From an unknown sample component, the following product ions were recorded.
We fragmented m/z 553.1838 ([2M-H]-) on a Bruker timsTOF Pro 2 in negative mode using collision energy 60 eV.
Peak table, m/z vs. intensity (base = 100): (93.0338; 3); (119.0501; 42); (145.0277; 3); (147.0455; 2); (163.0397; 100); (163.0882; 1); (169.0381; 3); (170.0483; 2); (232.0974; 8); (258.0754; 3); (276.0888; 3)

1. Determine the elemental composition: C14H15NO5
2. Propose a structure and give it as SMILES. O=C(O)C1COCCN1C(=O)C1Cc2ccccc2O1
